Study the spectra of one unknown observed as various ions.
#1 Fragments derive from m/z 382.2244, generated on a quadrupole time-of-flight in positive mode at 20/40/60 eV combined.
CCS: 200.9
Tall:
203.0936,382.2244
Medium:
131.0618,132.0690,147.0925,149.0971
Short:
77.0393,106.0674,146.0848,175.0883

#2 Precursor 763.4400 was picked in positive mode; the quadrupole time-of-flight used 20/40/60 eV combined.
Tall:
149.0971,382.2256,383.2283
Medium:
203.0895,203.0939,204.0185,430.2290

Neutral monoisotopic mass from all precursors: 381.2171 from 382.2244 as [M+H]+, 381.2164 from 763.4400 as [2M+H]+.
{"formula": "C21H27N5O2", "fragments": "from the [2M+H]+ precursor, 382.2256 C21H28N5O2+; 203.0939 C10H11N4O+; 149.0971 C10H13O+", "smiles": "COc1c(C)cc(CN(C)C(=O)c2cc(-c3c(C)nn(C)c3C)n[nH]2)cc1C"}
